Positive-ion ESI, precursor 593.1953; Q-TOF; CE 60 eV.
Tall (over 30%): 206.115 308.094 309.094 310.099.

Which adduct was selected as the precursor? [2M+Na]+. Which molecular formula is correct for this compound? C13H19NO4S. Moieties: amide; sulfone; furan. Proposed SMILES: Cc1ccc(C(=O)N2CCCC(S(C)(=O)=O)CC2)o1.
